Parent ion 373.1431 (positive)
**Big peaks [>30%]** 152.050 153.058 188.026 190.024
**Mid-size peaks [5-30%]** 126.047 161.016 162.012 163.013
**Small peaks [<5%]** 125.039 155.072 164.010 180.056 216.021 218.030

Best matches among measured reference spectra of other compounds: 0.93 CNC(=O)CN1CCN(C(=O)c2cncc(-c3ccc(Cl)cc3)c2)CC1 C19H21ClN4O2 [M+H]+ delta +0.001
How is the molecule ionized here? [M+H]+
Give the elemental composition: C19H21ClN4O2
Report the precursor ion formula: C19H22ClN4O2+
Can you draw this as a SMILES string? CCNC(=O)N1CCN(C(=O)c2cncc(-c3ccc(Cl)cc3)c2)CC1
Instrument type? Bruker timsTOF Pro 2
Energy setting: 60 eV
CCS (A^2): 194.1
